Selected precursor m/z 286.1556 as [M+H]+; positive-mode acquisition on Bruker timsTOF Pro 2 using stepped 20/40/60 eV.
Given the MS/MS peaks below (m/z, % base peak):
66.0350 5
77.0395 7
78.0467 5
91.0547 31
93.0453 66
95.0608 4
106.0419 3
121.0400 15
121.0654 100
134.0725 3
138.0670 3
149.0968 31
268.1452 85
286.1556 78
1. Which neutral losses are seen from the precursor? H2O (water) to 268.1452
2. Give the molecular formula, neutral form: C16H19N3O2
3. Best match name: N-[3-(3-methoxyphenyl)propyl]-5-methylpyrazine-2-carboxamide
4. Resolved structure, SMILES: Cc1cnc(C(=O)NCCCc2cccc(OC)c2)cn1
